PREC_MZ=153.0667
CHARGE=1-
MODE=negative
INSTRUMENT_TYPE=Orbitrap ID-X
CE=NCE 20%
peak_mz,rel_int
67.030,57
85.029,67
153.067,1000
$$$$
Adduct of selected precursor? [M-H]-. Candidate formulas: C7H10N2O2 (-1.6 ppm). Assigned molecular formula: C7H10N2O2. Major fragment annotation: 85.029 C4H5O2-; 67.030 C3H3N2-. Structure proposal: CC(C)(C(=O)O)n1cccn1. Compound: 2-methyl-2-(1H-pyrazol-1-yl)propanoic acid.
